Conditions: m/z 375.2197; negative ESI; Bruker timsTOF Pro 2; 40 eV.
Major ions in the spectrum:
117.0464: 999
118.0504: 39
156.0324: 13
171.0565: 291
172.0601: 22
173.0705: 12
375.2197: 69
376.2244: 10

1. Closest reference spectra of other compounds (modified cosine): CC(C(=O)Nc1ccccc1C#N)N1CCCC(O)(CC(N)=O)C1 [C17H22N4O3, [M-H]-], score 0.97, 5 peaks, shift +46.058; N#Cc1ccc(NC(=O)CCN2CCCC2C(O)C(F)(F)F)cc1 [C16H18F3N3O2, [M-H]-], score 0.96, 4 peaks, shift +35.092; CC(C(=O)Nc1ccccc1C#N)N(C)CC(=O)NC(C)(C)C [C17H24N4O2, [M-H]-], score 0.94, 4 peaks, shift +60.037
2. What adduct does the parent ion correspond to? [M-H]-
3. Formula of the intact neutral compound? C23H28N4O
4. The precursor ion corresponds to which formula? C23H27N4O-
5. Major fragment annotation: 171.0565 C10H7N2O-; 117.0464 C7H5N2-
6. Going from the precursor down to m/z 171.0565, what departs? C13H20N2
7. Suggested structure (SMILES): CC(C(=O)Nc1cccc(C#N)c1)N(C)Cc1ccccc1N1CCCCC1
